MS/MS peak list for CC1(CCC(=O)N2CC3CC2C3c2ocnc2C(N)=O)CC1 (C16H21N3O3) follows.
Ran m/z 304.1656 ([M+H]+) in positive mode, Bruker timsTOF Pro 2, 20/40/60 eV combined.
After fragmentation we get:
194.0934;1.000 [C9H12N3O2+],304.1657;0.916 [C16H22N3O3+],151.0512;0.389 [C7H7N2O2+],134.0246;0.387 [C7H4NO2+],177.0668;0.175 [C9H9N2O2+],92.0502;0.088 [C6H6N+],110.0243;0.079 [C5H4NO2+],106.0294;0.076 [C6H4NO+],137.0717;0.068 [C7H9N2O+],108.0455;0.043 [C6H6NO+],132.0451;0.038 [C8H6NO+],160.0402;0.038 [C9H6NO2+],78.0343;0.036 [C5H4N+],149.0718;0.033 [C8H9N2O+],176.0827;0.032 [C9H10N3O+],104.0507;0.030 [C7H6N+],127.0509;0.024 [C5H7N2O2+],68.0500;0.022 [C4H6N+]
